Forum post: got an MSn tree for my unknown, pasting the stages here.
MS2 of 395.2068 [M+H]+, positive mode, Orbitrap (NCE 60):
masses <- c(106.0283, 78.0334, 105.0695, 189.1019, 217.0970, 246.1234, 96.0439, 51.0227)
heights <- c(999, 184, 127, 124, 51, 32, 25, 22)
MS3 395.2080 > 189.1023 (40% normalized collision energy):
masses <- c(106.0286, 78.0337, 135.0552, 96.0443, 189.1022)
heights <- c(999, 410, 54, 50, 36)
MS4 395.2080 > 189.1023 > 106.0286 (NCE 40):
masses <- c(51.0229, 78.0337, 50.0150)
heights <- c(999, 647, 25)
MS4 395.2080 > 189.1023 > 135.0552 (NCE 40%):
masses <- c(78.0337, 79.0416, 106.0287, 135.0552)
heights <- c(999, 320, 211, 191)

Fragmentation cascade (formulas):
C22H27N4O3+ -(C11H14N2O2)-> C11H13N2O+ -(C5H9N)-> C6H4NO+
C22H27N4O3+ -(C11H14N2O2)-> C11H13N2O+ -(C4H6)-> C7H7N2O+
{"formula": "C22H26N4O3", "smiles": "c1cnccc1C(=O)N1CCCC(C(=O)NCC(=O)NCCc2ccccc2)C1"}
